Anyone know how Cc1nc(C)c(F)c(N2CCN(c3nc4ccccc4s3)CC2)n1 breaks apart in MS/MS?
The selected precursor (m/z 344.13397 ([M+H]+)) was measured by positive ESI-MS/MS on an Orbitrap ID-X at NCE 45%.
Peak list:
Short: 96.08040; 204.05869. Medium: 141.08202; 177.04790; 194.10862; 344.13322. Tall: 168.09289; 203.06350.
